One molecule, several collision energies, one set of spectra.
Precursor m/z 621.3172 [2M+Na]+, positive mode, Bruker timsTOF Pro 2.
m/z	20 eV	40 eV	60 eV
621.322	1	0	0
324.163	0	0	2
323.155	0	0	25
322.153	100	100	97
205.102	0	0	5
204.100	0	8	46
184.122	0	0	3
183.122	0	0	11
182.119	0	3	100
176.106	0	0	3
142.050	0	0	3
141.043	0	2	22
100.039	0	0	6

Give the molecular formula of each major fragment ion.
322.153 C17H21N3NaO2+; 141.043 C7H6N2Na+
Molecular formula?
C17H21N3O2
What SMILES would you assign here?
CC1(C)CCN(C(=O)CCc2nc(-c3ccccc3)no2)C1
Give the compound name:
1-(3,3-dimethylpyrrolidin-1-yl)-3-(3-phenyl-1,2,4-oxadiazol-5-yl)propan-1-one
